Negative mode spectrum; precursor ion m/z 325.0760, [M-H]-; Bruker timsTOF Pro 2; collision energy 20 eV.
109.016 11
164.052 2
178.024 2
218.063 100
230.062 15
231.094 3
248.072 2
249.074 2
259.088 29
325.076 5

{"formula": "C15H16ClFN2O3", "smiles": "Cc1noc(Cl)c1CCC(=O)NC(CO)c1cccc(F)c1", "name": "3-(5-chloro-3-methyl-1,2-oxazol-4-yl)-N-[1-(3-fluorophenyl)-2-hydroxyethyl]propanamide"}
